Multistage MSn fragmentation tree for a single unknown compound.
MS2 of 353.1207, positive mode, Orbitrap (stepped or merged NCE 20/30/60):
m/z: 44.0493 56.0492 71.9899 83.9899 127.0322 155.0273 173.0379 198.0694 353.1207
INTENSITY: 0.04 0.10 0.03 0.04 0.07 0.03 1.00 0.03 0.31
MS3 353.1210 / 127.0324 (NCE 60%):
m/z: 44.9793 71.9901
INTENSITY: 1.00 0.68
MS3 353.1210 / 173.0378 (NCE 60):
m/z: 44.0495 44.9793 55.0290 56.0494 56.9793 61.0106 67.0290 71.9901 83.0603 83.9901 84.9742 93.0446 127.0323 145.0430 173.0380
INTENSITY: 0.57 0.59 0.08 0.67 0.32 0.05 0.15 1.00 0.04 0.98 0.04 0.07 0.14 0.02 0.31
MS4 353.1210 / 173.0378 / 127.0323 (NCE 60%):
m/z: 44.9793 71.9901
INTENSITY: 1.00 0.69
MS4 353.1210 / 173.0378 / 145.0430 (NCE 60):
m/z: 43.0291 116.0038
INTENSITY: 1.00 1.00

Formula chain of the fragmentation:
C14H21N6OS2+, minus C9H14N4OS gives C5H7N2S+
Q: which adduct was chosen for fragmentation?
[M+H]+
Candidate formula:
C14H20N6OS2
Annotated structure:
CCNc1nc(C(=O)N2CCN(c3nc(CC)ns3)CC2)cs1
